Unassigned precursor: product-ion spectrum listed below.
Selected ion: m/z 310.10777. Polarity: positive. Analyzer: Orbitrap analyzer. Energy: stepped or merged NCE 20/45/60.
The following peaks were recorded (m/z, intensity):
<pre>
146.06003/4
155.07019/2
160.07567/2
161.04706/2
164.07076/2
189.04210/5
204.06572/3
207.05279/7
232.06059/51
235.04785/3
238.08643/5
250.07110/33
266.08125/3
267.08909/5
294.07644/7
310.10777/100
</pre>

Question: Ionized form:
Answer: [M+H]+
Question: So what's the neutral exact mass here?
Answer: 309.1001
Question: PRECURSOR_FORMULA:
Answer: C18H16NO4+
Question: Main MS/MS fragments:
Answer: 294.07644 C17H12NO4+; 232.06059 C12H10NO4+; 189.04210 C10H7NO3+
Question: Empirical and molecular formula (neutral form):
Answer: C18H15NO4
Question: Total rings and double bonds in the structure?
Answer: 12
Question: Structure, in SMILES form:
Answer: COc1cc(OC)c2c(=O)c(C(=O)c3ccccc3)c[nH]c2c1
